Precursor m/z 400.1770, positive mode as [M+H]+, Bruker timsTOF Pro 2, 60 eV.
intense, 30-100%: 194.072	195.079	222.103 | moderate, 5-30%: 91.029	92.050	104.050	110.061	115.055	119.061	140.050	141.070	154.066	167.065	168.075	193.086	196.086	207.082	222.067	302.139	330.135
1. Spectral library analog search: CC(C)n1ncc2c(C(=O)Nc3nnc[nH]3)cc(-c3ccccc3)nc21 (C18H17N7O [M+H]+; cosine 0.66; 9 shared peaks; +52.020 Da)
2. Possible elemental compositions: C23H21N5O2 (+0.5 ppm), C15H31ClFN5S2 (+1.0 ppm), C13H28ClFN7O2P (-4.4 ppm), C14H28F2N5O2PS (+7.0 ppm); 91 CHNOPSFCl formulas within 10 ppm
3. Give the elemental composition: C23H21N5O2
4. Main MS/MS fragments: 330.135 C19H16N5O+, 302.139 C18H16N5+, 222.103 C14H12N3+, 222.067 C13H8N3O+, 194.072 C12H8N3+, 119.061 C7H7N2+, 104.050 C7H6N+, 92.050 C6H6N+
5. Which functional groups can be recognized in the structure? amide, benzene ring, pyridine, pyrazole
6. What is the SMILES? CCn1ncc2c(C(=O)Nc3cccc(NC(C)=O)c3)cc(-c3ccccc3)nc21
